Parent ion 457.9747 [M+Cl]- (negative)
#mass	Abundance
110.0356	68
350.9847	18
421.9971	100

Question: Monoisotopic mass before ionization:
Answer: 423.0057
Question: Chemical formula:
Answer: C17H12Cl3N5O2
Question: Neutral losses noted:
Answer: ClH (hydrogen chloride) to 421.9971
Question: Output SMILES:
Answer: NC(=O)c1nnn(Cc2cc(Cl)c(C(=O)c3ccc(Cl)cc3)c(Cl)c2)c1N
Question: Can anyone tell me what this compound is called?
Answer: Carboxyamidotriazole
Question: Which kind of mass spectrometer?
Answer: Orbitrap ID-X
Question: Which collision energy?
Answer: NCE 20%
